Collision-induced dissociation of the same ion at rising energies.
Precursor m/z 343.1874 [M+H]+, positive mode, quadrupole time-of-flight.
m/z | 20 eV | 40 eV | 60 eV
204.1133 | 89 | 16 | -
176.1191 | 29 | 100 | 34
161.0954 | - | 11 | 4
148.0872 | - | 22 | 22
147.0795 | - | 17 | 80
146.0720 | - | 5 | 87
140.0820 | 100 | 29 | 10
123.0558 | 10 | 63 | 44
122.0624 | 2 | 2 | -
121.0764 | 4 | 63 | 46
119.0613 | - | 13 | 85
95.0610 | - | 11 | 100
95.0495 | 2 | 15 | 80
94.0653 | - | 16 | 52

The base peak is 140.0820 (C6H10N3O+) when the collision energy is low and 95.0610 (C5H7N2+) when it is high.
- Which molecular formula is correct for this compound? C17H22N6O2
- Top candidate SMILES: c1(C2C(NCc3ccc(OC)nn3)CC(=O)N2C2CC2)ccnn1C
- Compound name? (4R,5R)-1-cyclopropyl-4-{[(6-methoxypyridazin-3-yl)methyl]amino}-5-(1-methyl-1H-pyrazol-5-yl)pyrrolidin-2-one
